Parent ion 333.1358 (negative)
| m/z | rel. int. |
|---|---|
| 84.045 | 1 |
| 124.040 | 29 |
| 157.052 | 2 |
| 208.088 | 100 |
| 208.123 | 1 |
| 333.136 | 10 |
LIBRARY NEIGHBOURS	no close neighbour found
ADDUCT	[M-H]-
FORMULA	C19H18N4O2
FRAGMENTS	208.088 C13H10N3-, 124.040 C6H6NO2-
SMILES	O=C(CNC(=O)C1CC1)Nc1ccc(-n2cnc3ccccc32)cc1
INSTRUMENT	Orbitrap ID-X
COLLISION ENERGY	NCE 30
